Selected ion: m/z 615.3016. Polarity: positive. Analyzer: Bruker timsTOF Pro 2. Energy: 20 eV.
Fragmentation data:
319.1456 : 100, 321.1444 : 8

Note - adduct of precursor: [2M+Na]+
Molecular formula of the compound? C15H24N2O2S
